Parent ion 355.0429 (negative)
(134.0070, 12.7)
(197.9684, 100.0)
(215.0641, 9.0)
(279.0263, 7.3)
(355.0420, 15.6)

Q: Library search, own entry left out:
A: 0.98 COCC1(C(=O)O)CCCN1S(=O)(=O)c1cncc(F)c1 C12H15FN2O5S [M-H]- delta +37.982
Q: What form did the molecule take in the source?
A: [M-H]-
Q: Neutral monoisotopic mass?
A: 356.0501
Q: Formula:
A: C14H16N2O5S2
Q: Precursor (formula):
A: C14H15N2O5S2-
Q: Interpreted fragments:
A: 279.0263 C12H11N2O2S2-; 197.9684 C7H4NO2S2-; 134.0070 C7H4NS-
Q: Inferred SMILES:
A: COCC1(C(=O)O)CCCN1S(=O)(=O)c1cnc2ccsc2c1
Q: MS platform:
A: Bruker timsTOF Pro 2
Q: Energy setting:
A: 20 eV
Q: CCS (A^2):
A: 175.2
